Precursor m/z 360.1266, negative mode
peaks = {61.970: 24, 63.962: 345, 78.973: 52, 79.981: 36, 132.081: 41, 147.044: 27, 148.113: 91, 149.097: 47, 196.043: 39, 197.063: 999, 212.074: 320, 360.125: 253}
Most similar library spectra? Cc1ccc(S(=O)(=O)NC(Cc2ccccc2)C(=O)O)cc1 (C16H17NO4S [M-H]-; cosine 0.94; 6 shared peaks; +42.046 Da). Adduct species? [M-H]-. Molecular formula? C19H23NO4S. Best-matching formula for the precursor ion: C19H22NO4S-. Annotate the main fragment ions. 212.074 C10H14NO2S-, 197.063 C10H13O2S-, 196.043 C9H10NO2S-, 132.081 C9H10N-, 79.981 H2NO2S-, 78.973 HNO2S-, 63.962 O2S-. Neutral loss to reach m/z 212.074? C9H8O2. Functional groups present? carboxylic acid; sulfonamide; benzene ring. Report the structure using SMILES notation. CC(C)(C)c1ccc(S(=O)(=O)NC(Cc2ccccc2)C(=O)O)cc1. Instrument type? Orbitrap ID-X, MSn scans merged into one pseudo-MS2. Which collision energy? NCE 20/30/40/60 merged.
